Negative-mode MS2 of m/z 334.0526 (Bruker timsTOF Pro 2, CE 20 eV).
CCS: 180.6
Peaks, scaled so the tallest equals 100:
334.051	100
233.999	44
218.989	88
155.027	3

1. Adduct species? [M-H]-
2. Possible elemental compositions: C13H18ClNO5S (+1.4 ppm), C22H9NO3 (+4.9 ppm), C17H18ClNS2 (+8.8 ppm); 91 CHNOPSFCl formulas within 10 ppm
3. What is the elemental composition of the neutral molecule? C13H18ClNO5S
4. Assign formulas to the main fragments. 233.999 C8H9ClNO3S-, 218.989 C8H8ClO3S-, 155.027 C8H8ClO-
5. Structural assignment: COCc1cc(Cl)cc(S(=O)(=O)NC(C(=O)O)C(C)C)c1
